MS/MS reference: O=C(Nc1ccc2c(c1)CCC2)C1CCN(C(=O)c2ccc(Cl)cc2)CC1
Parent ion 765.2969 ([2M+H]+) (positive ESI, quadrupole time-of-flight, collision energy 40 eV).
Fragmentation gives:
LARGE (above 30% of base peak): 383.152 [C22H24ClN2O2+] | MEDIUM (5-30%): 250.064 [C13H13ClNO2+],222.068 [C12H13ClNO+] | SMALL (below 5%): 138.995 [C7H4ClO+]
